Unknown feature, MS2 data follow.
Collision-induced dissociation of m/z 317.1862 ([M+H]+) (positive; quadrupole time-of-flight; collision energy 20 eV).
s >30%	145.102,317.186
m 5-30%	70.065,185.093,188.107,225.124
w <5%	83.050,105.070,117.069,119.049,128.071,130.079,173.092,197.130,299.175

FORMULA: C18H24N2O3
NAME: 2-[2-(4-methylphenyl)pyrrolidin-1-yl]-2-oxo-N-[(oxolan-3-yl)methyl]acetamide
SMILES: Cc1ccc(C2CCCN2C(=O)C(=O)NCC2CCOC2)cc1
